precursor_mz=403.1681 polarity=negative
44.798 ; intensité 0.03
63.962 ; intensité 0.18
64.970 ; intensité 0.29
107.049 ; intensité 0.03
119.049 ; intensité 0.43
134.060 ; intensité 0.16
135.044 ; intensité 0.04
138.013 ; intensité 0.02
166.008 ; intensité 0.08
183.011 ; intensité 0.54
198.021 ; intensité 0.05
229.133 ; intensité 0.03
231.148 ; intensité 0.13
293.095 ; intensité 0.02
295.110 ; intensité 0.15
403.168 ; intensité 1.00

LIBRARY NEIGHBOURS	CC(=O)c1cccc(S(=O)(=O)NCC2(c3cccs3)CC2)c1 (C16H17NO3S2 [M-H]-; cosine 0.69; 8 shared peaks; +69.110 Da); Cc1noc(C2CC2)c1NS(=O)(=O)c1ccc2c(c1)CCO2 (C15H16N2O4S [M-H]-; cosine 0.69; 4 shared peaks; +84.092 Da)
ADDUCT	[M-H]-
NEUTRAL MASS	404.1770
FORMULA	C21H28N2O4S
SMILES	CC(=O)c1cccc(S(=O)(=O)NCC2CCN(Cc3cc(C)oc3C)CC2)c1
INSTRUMENT	Orbitrap ID-X
COLLISION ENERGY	NCE 20/45/60 merged
